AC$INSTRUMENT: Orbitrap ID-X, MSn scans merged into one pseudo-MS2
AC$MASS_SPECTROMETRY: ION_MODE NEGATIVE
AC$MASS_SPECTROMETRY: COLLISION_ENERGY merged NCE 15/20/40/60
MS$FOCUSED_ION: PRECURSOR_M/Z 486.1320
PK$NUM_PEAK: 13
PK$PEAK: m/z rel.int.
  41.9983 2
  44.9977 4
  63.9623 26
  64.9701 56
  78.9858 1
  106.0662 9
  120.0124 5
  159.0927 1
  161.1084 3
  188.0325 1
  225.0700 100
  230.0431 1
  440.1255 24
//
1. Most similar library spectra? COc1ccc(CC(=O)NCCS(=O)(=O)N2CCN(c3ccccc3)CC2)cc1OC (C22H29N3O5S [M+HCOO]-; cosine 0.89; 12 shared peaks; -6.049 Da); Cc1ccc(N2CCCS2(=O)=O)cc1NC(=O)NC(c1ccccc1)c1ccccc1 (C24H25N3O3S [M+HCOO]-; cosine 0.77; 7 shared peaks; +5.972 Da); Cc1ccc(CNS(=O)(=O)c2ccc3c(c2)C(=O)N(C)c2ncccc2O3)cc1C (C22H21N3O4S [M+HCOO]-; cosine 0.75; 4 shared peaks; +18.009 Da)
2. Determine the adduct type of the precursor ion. [M+HCOO]-
3. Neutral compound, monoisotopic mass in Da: 441.1334
4. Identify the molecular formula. C20H22F3N3O3S
5. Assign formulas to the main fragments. 440.1255 C20H21F3N3O3S-, 225.0700 C10H13N2O2S-, 106.0662 C7H8N-, 64.9701 HO2S-, 63.9623 O2S-
6. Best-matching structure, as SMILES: c1ccc(N2CCN(S(=O)(=O)CCNC(=O)c3ccccc3C(F)(F)F)CC2)cc1
